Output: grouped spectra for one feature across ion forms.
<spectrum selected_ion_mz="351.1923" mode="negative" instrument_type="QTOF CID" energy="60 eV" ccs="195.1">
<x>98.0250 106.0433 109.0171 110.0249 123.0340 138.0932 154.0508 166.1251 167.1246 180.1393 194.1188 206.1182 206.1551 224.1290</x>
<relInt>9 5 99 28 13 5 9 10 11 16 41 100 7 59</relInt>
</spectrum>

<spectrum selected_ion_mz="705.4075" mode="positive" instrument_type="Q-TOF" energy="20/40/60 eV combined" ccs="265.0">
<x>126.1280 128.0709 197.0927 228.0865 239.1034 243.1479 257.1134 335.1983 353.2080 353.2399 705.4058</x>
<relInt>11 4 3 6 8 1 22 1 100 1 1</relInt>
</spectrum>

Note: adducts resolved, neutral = 352.1996 from 351.1923 as [M-H]-; 352.2001 from 705.4075 as [2M+H]+.
formula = C18H28N2O5
fragments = from the [M-H]- precursor, 224.1290 C12H18NO3-, 194.1188 C11H16NO2-, 180.1393 C11H18NO-, 110.0249 C5H4NO2-, 109.0171 C5H3NO2-
smiles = O=C(O)CC1CN(C(=O)C2CC(=O)N(C3CCCCCC3)C2)CCO1
